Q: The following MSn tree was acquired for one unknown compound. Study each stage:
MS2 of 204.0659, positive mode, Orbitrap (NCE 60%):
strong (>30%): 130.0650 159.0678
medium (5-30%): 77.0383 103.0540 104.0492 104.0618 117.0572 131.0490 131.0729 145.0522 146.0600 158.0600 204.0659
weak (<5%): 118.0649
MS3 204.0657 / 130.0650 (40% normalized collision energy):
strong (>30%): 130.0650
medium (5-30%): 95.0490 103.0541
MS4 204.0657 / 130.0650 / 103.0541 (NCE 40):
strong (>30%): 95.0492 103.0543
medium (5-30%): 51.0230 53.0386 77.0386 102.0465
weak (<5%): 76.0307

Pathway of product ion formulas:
C11H10NO3+, minus C2H2O3 gives C9H8N+, minus CHN gives C8H7+
{"adduct": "[M+H]+", "formula": "C11H9NO3", "smiles": "O=C(O)Cn1ccc(=O)c2ccccc21"}
